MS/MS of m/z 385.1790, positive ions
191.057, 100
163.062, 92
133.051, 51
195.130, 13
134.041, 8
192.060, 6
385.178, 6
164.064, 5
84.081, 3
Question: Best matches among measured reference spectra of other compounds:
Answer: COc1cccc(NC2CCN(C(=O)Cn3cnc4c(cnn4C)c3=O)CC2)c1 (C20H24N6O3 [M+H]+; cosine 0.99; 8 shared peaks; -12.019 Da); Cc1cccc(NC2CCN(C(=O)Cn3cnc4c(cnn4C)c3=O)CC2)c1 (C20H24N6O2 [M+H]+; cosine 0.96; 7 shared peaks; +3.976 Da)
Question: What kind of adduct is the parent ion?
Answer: [M+H]+
Question: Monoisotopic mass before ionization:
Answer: 384.1710
Question: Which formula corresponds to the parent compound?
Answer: C19H21FN6O2
Question: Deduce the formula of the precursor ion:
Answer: C19H22FN6O2+
Question: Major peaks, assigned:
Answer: 195.130 C11H16FN2+, 191.057 C8H7N4O2+, 134.041 C8H5FN+, 133.051 C6H5N4+, 84.081 C5H10N+
Question: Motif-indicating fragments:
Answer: 84.081 = tetrahydropyridinium (piperidine type)
Question: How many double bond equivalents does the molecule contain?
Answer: 12
Question: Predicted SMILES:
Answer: Cn1ncc2c(=O)n(CC(=O)N3CCC(Nc4ccccc4F)CC3)cnc21
Question: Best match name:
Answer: 5-(2-{4-[(2-fluorophenyl)amino]piperidin-1-yl}-2-oxoethyl)-1-methyl-1H,4H,5H-pyrazolo[3,4-d]pyrimidin-4-one
Question: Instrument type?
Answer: Bruker timsTOF Pro 2
Question: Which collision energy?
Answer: stepped 20/40/60 eV
Question: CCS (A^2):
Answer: 184.2
